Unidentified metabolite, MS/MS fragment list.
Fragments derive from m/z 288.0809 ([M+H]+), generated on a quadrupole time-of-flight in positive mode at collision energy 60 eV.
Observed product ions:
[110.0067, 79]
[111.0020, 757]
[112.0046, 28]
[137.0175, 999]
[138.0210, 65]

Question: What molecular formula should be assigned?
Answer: C14H13N3O2S
Question: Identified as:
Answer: 2-{imidazo[2,1-b][1,3]thiazol-6-yl}-N-(3-methoxyphenyl)acetamide
Question: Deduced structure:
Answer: COc1cccc(NC(=O)Cc2cn3ccsc3n2)c1
